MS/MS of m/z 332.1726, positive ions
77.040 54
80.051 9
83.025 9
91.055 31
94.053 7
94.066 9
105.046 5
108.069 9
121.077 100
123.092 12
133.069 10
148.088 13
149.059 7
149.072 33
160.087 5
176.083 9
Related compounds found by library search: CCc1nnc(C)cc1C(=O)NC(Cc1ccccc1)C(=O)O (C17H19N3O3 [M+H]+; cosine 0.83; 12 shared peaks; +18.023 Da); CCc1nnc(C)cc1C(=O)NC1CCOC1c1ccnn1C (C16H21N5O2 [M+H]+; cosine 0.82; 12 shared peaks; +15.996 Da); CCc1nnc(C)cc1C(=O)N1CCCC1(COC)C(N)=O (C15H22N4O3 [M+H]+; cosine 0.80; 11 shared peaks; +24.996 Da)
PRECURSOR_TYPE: [M+H]+
Proposed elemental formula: C16H21N5O3
Peak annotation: 149.072 C8H9N2O+, 148.088 C8H10N3+, 121.077 C7H9N2+
Connectivity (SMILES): CCc1nnc(C)cc1C(=O)N1CCOC(C)C1c1nc(C)no1
Name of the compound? (2R,3S)-4-(3-ethyl-6-methylpyridazine-4-carbonyl)-2-methyl-3-(3-methyl-1,2,4-oxadiazol-5-yl)morpholine
Which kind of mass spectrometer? Bruker timsTOF Pro 2
CE: 60 eV
Collision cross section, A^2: 174.4
